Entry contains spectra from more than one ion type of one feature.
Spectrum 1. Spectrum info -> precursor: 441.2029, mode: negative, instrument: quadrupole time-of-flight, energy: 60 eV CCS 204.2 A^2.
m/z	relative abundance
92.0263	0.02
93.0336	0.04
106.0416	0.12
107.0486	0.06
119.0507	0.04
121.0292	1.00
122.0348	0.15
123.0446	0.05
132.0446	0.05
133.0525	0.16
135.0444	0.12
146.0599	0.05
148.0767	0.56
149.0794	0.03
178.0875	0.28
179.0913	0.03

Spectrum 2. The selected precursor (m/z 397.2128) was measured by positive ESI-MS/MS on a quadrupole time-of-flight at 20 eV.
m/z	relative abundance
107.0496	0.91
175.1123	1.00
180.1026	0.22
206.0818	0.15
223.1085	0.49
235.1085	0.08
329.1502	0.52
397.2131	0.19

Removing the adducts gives 396.2047 from 441.2029 as [M+HCOO]-; 396.2055 from 397.2128 as [M+H]+.
What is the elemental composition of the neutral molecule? C23H28N2O4. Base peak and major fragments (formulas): from the [M+H]+ precursor, 329.1502 C18H21N2O4+, 223.1085 C11H15N2O3+, 180.1026 C10H14NO2+, 175.1123 C12H15O+, 107.0496 C7H7O+. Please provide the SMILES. O=C(NCc1ccccc1OC1CCCC1)N1CCOC(c2cccc(O)c2)C1.
